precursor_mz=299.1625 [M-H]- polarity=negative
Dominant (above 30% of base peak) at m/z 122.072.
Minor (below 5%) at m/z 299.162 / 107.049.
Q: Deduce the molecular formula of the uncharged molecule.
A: C15H20N6O
Q: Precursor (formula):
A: C15H19N6O-
Q: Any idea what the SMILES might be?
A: CCc1ncc(NC(=O)Nc2cnn(C3CCCC3)c2)cn1
Q: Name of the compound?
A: 3-(1-cyclopentyl-1H-pyrazol-4-yl)-1-(2-ethylpyrimidin-5-yl)urea
Q: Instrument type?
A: Bruker timsTOF Pro 2
Q: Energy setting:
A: 20 eV
Q: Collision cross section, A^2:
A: 183.6
